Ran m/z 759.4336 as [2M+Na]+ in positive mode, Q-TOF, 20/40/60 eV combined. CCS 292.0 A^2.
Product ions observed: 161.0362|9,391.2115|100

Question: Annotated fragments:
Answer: 391.2115 C21H28N4NaO2+
Question: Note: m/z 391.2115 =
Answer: C21H28N4NaO2+
Question: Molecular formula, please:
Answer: C21H28N4O2
Question: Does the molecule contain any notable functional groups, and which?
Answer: amide, tertiary amine, pyridine, piperidine
Question: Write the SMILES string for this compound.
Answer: CC(C)CN1CCC(NC(=O)c2ncccc2OCc2ccncc2)CC1
Question: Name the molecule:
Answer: N-[1-(2-methylpropyl)piperidin-4-yl]-3-[(pyridin-4-yl)methoxy]pyridine-2-carboxamide
